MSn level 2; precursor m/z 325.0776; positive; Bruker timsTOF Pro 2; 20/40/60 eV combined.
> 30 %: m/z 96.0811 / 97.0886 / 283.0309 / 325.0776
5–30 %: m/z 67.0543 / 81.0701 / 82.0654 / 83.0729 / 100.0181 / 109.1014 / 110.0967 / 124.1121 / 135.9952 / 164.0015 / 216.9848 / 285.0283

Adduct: [M+H-H2O]+
Neutral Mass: 342.0805
Precursor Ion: C15H18ClN2O2S+
Fragments: 283.0309 C12H12ClN2O2S+; 135.9952 C7H3ClN+; 124.1121 C8H14N+; 110.0967 C7H12N+; 109.1014 C8H13+; 97.0886 C6H11N+; 96.0811 C6H10N+; 82.0654 C5H8N+
Formula: C15H19ClN2O3S
Rdbe: 7
Groups: alcohol, nitrile, sulfonamide, benzene ring, piperidine, aryl chloride
Name: 4-chloro-2-{[2-(1-hydroxypropyl)piperidin-1-yl]sulfonyl}benzonitrile
Smiles: CCC(O)C1CCCCN1S(=O)(=O)c1cc(Cl)ccc1C#N
